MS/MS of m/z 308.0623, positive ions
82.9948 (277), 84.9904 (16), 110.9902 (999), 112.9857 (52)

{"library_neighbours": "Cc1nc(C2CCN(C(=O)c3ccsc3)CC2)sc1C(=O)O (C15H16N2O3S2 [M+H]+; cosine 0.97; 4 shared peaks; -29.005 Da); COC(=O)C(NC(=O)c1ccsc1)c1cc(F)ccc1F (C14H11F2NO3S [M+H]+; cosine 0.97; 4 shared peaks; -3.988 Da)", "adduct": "[M+H]+", "neutral_mass": "307.0546", "formula": "C14H14ClN3OS", "smiles": "O=C(c1ccsc1)N1CCN(c2ccc(Cl)cn2)CC1", "instrument": "Bruker timsTOF Pro 2", "collision_energy": "60 eV", "ccs": "163.8"}
